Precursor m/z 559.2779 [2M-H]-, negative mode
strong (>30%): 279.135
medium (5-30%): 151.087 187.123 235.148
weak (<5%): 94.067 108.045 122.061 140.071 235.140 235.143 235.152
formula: C14H20N2O4
precursor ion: C28H39N4O8-
fragments: 279.135 C14H19N2O4-; 235.143 C13H19N2O2-; 187.123 C12H15N2-; 151.087 C8H11N2O-; 94.067 C6H8N-
groups: carboxylic acid, amide
smiles: C1COCCC1N(CC(=O)O)C(=O)c1ccc(C)n1C
instrument: Bruker timsTOF Pro 2
collision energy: stepped 20/40/60 eV
ccs: 237.1
